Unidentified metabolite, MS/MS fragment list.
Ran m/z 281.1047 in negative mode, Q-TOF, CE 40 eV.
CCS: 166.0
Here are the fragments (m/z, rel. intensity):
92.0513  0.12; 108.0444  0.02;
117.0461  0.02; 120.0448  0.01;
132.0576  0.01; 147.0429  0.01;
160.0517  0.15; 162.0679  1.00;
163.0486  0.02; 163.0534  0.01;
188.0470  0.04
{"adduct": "[M-H]-", "formula": "C15H14N4O2", "smiles": "Cc1ncccc1C(=O)Nc1ncnc2oc(C)c(C)c12"}
